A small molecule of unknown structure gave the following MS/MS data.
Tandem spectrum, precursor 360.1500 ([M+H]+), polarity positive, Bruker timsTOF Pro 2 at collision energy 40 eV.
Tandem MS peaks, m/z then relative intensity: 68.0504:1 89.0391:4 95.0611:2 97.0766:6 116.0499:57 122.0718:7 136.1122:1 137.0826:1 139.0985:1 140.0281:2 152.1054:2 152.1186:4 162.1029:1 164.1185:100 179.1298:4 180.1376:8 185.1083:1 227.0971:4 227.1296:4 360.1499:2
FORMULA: C17H21N5O2S
GROUPS: nitrile; sulfonamide; benzene ring
SMILES: CC(C)c1nc2n(n1)CCCC2NS(=O)(=O)Cc1cccc(C#N)c1
